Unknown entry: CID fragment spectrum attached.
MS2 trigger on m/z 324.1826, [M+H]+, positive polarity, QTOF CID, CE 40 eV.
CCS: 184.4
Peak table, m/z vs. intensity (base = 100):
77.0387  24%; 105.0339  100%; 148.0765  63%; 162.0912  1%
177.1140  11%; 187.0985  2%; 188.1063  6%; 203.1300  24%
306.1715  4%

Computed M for [M+H]+: 324.1826 - 1.0073 = 323.1753
Mass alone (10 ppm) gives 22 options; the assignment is C18H21N5O, error +2.2 ppm, RDBE 11.
What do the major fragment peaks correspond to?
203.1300 C11H15N4+, loss of C7H7NO
177.1140 C9H13N4+, loss of C9H9NO
148.0765 C9H10NO+, loss of C9H12N4
105.0339 C7H5O+, loss of C11H17N5; benzoyl
77.0387 C6H5+, loss of C12H17N5O; phenyl
Matched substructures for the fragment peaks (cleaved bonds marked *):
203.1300 *CCNc1nnc(CC)c(CC)c1C#N
177.1140 *Nc1nnc(CC)c(CC)c1C#N
148.0765 *CCNC(=O)c1ccccc1
105.0339 *C(=O)c1ccccc1
The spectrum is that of N-{2-[(4-cyano-5,6-diethylpyridazin-3-yl)amino]ethyl}benzamide, C18H21N5O, SMILES C(=O)(NCCNc1nnc(CC)c(CC)c1C#N)c1ccccc1.
